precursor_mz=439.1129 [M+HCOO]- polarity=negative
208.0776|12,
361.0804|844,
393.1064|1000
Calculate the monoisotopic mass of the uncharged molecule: 394.1140
Formula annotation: C19H17F3N2O4
Which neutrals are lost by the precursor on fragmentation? CH2O2 (formic acid from the adduct) to 393.1064
Output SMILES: COC(=O)N1CCc2ccc(F)cc2C1C(=O)Nc1cccc(OC(F)F)c1
Which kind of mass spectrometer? Orbitrap ID-X
Collision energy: NCE 15%
